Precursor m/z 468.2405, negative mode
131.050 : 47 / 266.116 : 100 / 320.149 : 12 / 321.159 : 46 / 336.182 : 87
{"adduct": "[M-H]-", "neutral_mass": "469.2478", "formula": "C28H31N5O2", "fragments": "336.182 C19H22N5O-; 131.050 C9H7O-", "groups": "lactam, phenol, tertiary amine, aniline nitrogen, benzene ring, pyrrolidine, pyrimidine", "smiles": "CC1(C)C(=O)N(C2CCc3c(O)cccc32)c2nc(Nc3cccc(CN4CCCC4)c3)ncc21", "instrument": "Orbitrap ID-X", "collision_energy": "NCE 60"}
